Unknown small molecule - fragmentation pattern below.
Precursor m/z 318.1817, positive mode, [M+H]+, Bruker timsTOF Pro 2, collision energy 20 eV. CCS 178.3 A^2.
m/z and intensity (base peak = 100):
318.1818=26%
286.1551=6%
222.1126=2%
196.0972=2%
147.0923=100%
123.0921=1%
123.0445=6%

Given [M+H]+, one obtains M = 318.1817 - 1.0073 = 317.1744 Da.
23 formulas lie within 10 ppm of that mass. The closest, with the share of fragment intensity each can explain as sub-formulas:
C10H23N9OS -0.6 ppm, 100%
C17H23N3O3 +1.5 ppm, 100%
C11H24N7O2P +4.8 ppm, 100%
C10H20FN9O2 +6.4 ppm, 100%
C13H19N9O +10.0 ppm, 98%
Same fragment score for C17H23N3O3 and C10H23N9OS; reported formula C17H23N3O3 (error +1.5 ppm, RDBE 8).
The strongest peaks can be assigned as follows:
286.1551 C16H20N3O2+, loss of methanol (CH4O)
147.0923 C9H11N2+, loss of C8H13NO3
123.0445 C7H7O2+, loss of C10H17N3O
Annotation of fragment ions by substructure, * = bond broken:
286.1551 *C1CC(c2nc(C)c(C)[nH]2)N(C(=O)c2ccoc2CC)C1
123.0445 *C(=O)c1ccoc1CC
Spectrum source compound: CCc1occc1C(=O)N1CC(OC)CC1c1nc(C)c(C)[nH]1, C17H23N3O3.
